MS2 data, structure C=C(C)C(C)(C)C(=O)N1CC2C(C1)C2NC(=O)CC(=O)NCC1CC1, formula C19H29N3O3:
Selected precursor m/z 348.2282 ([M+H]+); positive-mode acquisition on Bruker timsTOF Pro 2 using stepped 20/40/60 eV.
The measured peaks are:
mz,intensity,formula
80.0501,8,C5H6N+
82.0657,49,C5H8N+
83.0861,10,C6H11+
85.1018,9,C6H13+
96.0449,12,C5H6NO+
125.0714,100,C6H9N2O+
140.0710,46,C7H10NO2+
209.1286,12,C11H17N2O2+
209.1652,16,C12H21N2O+
221.1289,52,C12H17N2O2+
264.1346,52,C13H18N3O3+
348.2288,34,C19H30N3O3+
